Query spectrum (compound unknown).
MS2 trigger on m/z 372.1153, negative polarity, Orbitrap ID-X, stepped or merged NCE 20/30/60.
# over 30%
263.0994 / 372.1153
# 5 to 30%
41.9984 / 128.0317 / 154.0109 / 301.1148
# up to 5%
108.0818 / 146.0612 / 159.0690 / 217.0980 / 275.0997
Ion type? [M-H]-. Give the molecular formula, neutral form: C19H17F2N3O3. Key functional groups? amide, ketone, benzene ring, aryl fluoride, alkyne. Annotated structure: C#CCNC(=O)C(=O)c1c(C)c(C(=O)Nc2ccc(F)c(F)c2)n(C)c1C. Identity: GLP-26.
